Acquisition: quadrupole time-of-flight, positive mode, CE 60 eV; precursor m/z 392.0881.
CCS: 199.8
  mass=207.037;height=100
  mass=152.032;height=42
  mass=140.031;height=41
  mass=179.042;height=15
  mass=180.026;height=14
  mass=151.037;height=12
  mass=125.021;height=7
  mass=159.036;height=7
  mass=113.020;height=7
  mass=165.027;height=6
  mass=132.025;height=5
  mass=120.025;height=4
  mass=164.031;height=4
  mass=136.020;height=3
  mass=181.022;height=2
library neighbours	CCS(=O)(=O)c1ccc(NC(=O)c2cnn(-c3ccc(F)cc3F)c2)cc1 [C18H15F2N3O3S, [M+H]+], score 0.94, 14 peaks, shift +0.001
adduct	[M+H]+
candidate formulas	C18H15F2N3O3S (+1.5 ppm), C10H22N3O9PS (-1.6 ppm), C12H24Cl2N3O5P (-5.7 ppm); 169 CHNOPSFCl formulas within 10 ppm
formula	C18H15F2N3O3S
smiles	Cc1cc(S(C)(=O)=O)ccc1NC(=O)c1cnn(-c2ccc(F)cc2F)c1
